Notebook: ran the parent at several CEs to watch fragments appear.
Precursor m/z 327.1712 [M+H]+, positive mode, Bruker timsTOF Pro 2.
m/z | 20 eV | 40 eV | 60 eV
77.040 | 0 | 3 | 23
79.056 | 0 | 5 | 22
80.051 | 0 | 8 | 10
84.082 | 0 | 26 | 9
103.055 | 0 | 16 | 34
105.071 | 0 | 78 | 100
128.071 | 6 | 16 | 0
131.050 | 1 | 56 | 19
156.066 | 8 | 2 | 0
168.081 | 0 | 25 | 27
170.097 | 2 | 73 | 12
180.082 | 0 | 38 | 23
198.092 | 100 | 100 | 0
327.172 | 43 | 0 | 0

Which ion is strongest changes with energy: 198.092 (C13H12NO+) at the low end, 105.071 (C8H9+) at the high end.
Formula	C19H22N2O3
Smiles	CC1(C(=O)O)CCN(C(=O)c2cccn2CCc2ccccc2)C1
